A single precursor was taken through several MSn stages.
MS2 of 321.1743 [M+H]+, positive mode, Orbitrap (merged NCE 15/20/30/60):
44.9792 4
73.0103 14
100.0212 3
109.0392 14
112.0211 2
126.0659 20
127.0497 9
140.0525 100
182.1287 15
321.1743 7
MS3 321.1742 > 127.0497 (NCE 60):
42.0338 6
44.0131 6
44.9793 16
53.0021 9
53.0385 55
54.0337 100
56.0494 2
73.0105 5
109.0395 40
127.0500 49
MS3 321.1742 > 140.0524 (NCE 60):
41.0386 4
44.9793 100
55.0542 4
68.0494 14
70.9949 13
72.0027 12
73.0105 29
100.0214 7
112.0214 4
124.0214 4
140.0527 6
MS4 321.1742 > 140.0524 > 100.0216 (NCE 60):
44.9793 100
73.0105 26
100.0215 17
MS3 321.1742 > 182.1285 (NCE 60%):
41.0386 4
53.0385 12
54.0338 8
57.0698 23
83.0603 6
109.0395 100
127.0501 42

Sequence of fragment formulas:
C16H25N4OS+ -(C9H15N3O)-> C7H10NS+ -(C3H4)-> C4H6NS+
C16H25N4OS+ -(C7H9NS)-> C9H16N3O+
- Identify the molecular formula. C16H24N4OS
- 2D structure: Cc1csc(C(C)(C)NC(=O)c2cc(C)n(C(C)(C)C)n2)n1
- Name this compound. 1-tert-butyl-5-methyl-N-[2-(4-methyl-1,3-thiazol-2-yl)propan-2-yl]-1H-pyrazole-3-carboxamide
